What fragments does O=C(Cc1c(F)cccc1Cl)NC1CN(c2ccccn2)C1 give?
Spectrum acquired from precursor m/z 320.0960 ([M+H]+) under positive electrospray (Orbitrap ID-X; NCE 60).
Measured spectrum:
mz = [56.0496,78.0340,95.0607,96.0447,106.0655,107.0607,110.0605,116.0500,118.0530,121.0765,132.0688,133.0766,134.0606,143.0065]
relInt = [6,6,8,23,4,46,2,4,3,2,7,100,7,29]
annotation = ["C3H6N+","C5H4N+","C5H7N2+","C5H6NO+","C7H8N+","C6H7N2+","","C8H6N+","C7H6N2+","C7H9N2+","","","C8H8NO+","C7H5ClF+"]
